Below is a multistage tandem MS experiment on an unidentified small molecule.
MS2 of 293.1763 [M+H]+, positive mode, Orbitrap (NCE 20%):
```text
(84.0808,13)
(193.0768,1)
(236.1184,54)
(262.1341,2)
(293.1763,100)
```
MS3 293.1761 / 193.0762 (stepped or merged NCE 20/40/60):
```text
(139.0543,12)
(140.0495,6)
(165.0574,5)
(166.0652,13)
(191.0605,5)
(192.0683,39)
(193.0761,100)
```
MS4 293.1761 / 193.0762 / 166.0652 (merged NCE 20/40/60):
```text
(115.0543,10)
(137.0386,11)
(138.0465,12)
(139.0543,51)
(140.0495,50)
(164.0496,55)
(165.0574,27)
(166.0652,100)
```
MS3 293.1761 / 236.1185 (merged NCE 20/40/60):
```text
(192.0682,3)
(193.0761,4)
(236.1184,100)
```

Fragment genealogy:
C18H21N4+, minus C5H12N2 gives C13H9N2+, minus CHN gives C12H8N+
C18H21N4+, minus C3H7N gives C15H14N3+
Formula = C18H20N4
Smiles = CN1CCN(C2=Nc3ccccc3Nc3ccccc32)CC1
Name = Deschloroclozapine
